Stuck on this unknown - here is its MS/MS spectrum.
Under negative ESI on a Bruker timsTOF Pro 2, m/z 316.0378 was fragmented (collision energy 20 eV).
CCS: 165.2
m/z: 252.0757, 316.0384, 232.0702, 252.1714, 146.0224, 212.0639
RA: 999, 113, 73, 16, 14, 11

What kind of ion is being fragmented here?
[M-H]-
Elemental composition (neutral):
C12H10F3N3O2S
Rings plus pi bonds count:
8
SMILES:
O=S(=O)(NCc1cccnc1)c1ccc(C(F)(F)F)cn1
Compound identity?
N-[(pyridin-3-yl)methyl]-5-(trifluoromethyl)pyridine-2-sulfonamide
